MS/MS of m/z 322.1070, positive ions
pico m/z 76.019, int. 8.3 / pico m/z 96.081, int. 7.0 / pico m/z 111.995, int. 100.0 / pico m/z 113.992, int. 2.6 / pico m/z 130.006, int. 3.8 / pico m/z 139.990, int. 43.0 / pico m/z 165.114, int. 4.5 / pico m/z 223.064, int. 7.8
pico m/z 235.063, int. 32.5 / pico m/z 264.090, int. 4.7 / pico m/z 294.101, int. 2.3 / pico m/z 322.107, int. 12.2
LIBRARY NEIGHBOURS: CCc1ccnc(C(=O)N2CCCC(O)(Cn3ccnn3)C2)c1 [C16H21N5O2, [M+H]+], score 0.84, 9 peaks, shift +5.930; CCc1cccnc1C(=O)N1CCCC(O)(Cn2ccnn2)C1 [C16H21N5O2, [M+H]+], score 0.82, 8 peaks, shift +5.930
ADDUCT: [M+H]+
NEUTRAL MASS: 321.0993
CANDIDATE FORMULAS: C14H16ClN5O2 (+1.5 ppm), C11H20Cl2F3N3 (+3.4 ppm), C7H21ClFN7S2 (+7.7 ppm), C13H17F2NO6 (-8.3 ppm); 63 CHNOPSFCl formulas within 10 ppm
FORMULA: C14H16ClN5O2
FRAGMENTS: 235.063 C12H12ClN2O+; 223.064 C11H12ClN2O+; 139.990 C6H3ClNO+; 111.995 C5H3ClN+; 76.019 C5H2N+
GROUPS: amide; alcohol; pyridine; piperidine; aryl chloride
SMILES: O=C(c1ccc(Cl)cn1)N1CCCC(O)(Cn2ccnn2)C1
INSTRUMENT: Bruker timsTOF Pro 2
COLLISION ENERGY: 20/40/60 eV combined
CCS: 166.9
